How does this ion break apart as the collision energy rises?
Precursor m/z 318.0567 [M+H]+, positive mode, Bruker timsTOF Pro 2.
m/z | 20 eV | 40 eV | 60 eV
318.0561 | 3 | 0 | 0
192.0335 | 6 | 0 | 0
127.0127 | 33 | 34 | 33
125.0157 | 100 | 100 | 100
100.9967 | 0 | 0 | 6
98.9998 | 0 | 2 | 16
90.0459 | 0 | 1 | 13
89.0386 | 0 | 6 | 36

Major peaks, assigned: 125.0157 C7H6Cl+, 90.0459 C7H6+, 89.0386 C7H5+. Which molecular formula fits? C13H16ClNO4S. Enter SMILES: O=C(CN1CCS(=O)(=O)CC1)OCc1ccccc1Cl.
